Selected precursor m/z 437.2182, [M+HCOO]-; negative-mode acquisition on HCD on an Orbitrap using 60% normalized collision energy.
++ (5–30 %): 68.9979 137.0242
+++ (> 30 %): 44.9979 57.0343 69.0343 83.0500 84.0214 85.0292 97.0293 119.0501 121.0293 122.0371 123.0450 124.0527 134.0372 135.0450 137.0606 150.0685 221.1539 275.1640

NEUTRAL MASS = 392.2199
FORMULA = C22H32O6
FRAGMENTS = 122.0371 C7H6O2-, 85.0292 C4H5O2-, 57.0343 C3H5O-
CLASS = Organoheterocyclic compounds / Oxepanes
GROUPS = carboxylic acid, alcohol, epoxide
NAME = Epoxyphomalin C
SMILES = C1(O)C(=C)C(O)C(O)C2(CC3C(C)=CCC4C(C)(C(=O)O)CCCC34C)OC12
